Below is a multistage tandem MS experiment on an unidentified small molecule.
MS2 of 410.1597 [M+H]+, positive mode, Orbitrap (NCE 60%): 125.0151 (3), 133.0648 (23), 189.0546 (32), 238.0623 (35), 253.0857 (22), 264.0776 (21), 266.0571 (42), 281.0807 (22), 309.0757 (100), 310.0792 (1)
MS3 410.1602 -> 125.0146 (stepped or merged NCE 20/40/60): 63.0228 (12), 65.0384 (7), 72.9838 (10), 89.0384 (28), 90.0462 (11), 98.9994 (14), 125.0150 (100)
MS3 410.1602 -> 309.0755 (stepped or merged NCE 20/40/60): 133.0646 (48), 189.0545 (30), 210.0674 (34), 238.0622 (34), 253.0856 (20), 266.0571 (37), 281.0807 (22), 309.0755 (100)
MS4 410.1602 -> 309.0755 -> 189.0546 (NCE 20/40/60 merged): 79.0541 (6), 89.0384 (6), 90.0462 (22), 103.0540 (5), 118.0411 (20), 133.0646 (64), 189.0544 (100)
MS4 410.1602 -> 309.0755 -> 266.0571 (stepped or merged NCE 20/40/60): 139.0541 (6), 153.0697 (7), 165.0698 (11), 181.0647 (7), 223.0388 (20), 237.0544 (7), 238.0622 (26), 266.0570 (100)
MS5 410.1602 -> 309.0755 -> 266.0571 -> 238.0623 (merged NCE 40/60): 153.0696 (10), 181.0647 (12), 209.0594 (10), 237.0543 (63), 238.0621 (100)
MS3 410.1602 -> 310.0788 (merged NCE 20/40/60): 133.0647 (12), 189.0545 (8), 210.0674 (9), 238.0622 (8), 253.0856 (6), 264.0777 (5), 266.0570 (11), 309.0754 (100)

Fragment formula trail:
C23H24NO6+ -(C5H11NO)-> C18H13O5+ -(C7H4O2)-> C11H9O3+
C23H24NO6+ -(C5H11NO)-> C18H13O5+ -(C2H3O)-> C16H10O4+ -(CO)-> C15H10O3+
{"formula": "C23H23NO6", "smiles": "COc1ccc2c(=O)c(Oc3ccc(C(=O)NCC4CCCO4)cc3)c(C)oc2c1"}
